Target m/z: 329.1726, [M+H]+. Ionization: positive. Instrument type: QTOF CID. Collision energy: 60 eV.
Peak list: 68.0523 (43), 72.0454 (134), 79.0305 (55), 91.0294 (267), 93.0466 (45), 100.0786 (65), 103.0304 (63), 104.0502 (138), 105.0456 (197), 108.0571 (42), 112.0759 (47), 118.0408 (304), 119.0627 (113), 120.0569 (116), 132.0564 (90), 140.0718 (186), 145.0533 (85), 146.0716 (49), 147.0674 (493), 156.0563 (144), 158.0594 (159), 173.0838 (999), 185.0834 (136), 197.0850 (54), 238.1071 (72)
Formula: C16H20N6O2
Name: 1-[1-(4-cyano-6-methylpyrimidin-2-yl)azetidin-3-yl]-N,N-dimethyl-5-oxopyrrolidine-3-carboxamide
Smiles: n1c(C)cc(C#N)nc1N1CC(N2CC(C(=O)N(C)C)CC2=O)C1
